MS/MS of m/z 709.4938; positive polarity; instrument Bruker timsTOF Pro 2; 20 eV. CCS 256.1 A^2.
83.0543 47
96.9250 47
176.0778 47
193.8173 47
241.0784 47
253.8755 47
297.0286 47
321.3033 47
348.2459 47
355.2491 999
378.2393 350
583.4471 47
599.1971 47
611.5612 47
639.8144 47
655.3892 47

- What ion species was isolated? [2M+H]+
- Suggest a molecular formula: C21H30N4O
- Peak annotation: 355.2491 C21H31N4O+
- Structure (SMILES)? Cc1ccc(N2CCCC(NC(=O)C3C4CC5CC(C4)CC3C5)C2)nn1
- Which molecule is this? N-[1-(6-methylpyridazin-3-yl)piperidin-3-yl]adamantane-2-carboxamide
